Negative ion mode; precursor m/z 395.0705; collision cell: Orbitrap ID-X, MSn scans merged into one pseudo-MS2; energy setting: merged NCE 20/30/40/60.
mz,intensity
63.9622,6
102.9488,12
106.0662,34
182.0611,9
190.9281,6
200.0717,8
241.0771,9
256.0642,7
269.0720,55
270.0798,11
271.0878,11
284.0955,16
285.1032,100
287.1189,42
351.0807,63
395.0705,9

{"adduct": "[M-H]-", "formula": "C20H16N2O5S", "smiles": "CN1C(=O)c2cccc3c(S(=O)(=O)N(C)c4ccccc4C(=O)O)ccc1c23", "name": "2-{methyl[(1-methyl-2-oxo-1,2-dihydrobenzo[cd]indol-6-yl)sulfonyl]amino}benzoic acid"}
